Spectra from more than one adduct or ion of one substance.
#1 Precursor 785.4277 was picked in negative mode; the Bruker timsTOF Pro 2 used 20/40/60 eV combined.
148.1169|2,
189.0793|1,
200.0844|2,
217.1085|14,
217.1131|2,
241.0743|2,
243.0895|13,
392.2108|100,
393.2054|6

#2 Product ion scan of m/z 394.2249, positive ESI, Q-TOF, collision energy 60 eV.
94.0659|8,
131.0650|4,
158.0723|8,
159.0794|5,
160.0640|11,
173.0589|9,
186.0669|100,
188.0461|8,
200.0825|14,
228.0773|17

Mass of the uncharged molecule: 393.2175 from 785.4277 as [2M-H]-; 393.2176 from 394.2249 as [M+H]+.
Predicted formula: C22H27N5O2. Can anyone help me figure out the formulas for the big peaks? from the [2M-H]- precursor, 392.2108 C22H26N5O2-; 243.0895 C12H11N4O2-; 217.1085 C11H13N4O-. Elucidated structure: CCc1cccc(CC)c1NC(=O)CCc1c(C)nc2c(C(N)=O)cnn2c1C.
